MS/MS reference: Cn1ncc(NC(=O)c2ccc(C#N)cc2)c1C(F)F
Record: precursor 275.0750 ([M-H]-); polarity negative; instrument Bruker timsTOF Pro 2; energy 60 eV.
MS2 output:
102.0343 (100)
90.0097 (13)
138.0110 (12)
111.0003 (10)
140.0258 (9)
115.0310 (5)
157.0091 (5)
191.0365 (5)
137.0028 (4)
95.0041 (3)
164.0249 (3)
191.0313 (2)
Collision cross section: 160.7
